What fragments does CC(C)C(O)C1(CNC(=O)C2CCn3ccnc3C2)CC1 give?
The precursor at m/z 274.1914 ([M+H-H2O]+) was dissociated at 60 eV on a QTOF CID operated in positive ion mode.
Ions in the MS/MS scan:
81.044=70 <C4H5N2+>
82.054=45 <C4H6N2+>
93.042=104
106.053=62 <C6H6N2+>
119.061=142 <C7H7N2+>
121.077=1000 <C7H9N2+>
164.084=61 <C8H10N3O+>
Ion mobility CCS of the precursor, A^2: 166.7
